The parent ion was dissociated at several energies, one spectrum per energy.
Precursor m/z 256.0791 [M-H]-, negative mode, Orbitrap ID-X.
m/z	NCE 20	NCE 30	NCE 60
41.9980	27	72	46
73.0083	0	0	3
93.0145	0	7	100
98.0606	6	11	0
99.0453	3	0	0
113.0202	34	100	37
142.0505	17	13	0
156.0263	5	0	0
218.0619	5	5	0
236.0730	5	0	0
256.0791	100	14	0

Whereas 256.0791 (C12H12F2NO3-) is the most intense fragment under gentle conditions, 93.0145 (C6H2F-) prevails under harsh ones.
Q: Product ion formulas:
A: 142.0505 C6H8NO3-, 113.0202 C6H3F2-, 98.0606 C5H8NO-, 93.0145 C6H2F-, 41.9980 CNO-
Q: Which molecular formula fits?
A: C12H13F2NO3
Q: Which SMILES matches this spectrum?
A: O=C(O)CCCCNC(=O)c1cc(F)ccc1F
